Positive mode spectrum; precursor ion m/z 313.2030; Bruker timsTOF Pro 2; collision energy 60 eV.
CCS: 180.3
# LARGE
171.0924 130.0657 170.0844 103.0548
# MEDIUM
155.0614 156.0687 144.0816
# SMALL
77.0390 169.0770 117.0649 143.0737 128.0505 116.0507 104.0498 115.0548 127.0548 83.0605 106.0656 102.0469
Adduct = [M+H]+
Neutral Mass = 312.1950
Precursor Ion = C18H25N4O+
Fragments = 171.0924 C11H11N2+, 170.0844 C11H10N2+, 169.0770 C11H9N2+, 156.0687 C10H8N2+, 155.0614 C10H7N2+, 77.0390 C6H5+
Diagnostic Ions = 77.0390 = phenyl
Formula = C18H24N4O
Rdbe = 9
Groups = urea; benzene ring; imidazole
Smiles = Cn1ccnc1C(NC(=O)NC1CCCCC1)c1ccccc1
